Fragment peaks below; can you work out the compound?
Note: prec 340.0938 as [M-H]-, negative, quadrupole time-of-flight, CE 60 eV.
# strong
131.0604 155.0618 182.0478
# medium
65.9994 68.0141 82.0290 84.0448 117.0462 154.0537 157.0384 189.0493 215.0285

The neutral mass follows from [M-H]- as 340.0938 + 1.0073 = 341.1011 Da.
Formula: C15H17F2N3O2S, +0.4 ppm, RDBE 8 (one of 78 candidates at 10 ppm).
Explaining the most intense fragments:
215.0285 C11H7N2OS-, loss of C4H9F2NO
189.0493 C10H9N2S-, loss of C5H7F2NO2
84.0448 C4H6NO-, loss of C11H10F2N2OS
82.0290 C4H4NO-, loss of C11H12F2N2OS
68.0141 C3H2NO-, loss of C12H14F2N2OS
These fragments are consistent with 3-(2,2-difluoroethyl)-3-(2-hydroxyethyl)-1-[2-(5-methylthiophen-2-yl)pyridin-3-yl]urea, C15H17F2N3O2S (Cc1ccc(-c2ncccc2NC(=O)N(CCO)CC(F)F)s1).
